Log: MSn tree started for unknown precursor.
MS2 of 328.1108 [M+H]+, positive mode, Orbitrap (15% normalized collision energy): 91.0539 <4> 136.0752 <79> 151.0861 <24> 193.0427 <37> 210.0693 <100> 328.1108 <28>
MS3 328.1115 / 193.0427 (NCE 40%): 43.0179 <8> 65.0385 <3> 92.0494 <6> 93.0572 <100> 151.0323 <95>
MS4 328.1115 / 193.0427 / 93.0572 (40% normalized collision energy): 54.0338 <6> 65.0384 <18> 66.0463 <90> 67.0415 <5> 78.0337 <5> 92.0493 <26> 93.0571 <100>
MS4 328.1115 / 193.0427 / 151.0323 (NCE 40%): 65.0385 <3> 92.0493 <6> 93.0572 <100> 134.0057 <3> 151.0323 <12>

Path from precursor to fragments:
C17H18N3O2S+, minus C8H9NO gives C9H9N2OS+, minus C3H2NOS gives C6H7N+
C17H18N3O2S+, minus C8H9NO gives C9H9N2OS+, minus C2H2O gives C7H7N2S+
{"formula": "C17H17N3O2S", "smiles": "CC(=O)Nc1cccc(NC(=S)NC(=O)Cc2ccccc2)c1"}
